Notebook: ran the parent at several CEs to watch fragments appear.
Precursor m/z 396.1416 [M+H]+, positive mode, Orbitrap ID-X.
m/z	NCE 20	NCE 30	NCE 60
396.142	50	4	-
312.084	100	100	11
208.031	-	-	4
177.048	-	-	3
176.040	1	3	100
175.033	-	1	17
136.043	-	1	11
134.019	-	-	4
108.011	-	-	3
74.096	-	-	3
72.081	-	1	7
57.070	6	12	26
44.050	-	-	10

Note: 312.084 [C13H18N3O2S2+] is the top peak at low CE, replaced by 176.040 [C9H8N2S+] once the energy is high.
Product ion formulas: 312.084 C13H18N3O2S2+, 176.040 C9H8N2S+, 175.033 C9H7N2S+, 136.043 C4H10NO2S+, 57.070 C4H9+
What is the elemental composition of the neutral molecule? C18H25N3O3S2
Q: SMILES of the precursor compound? c1cc(-c2csc(NC(=O)C(C)CC)n2)ccc1S(=O)(=O)N(CC)CC
What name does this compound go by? FASN-IN-1
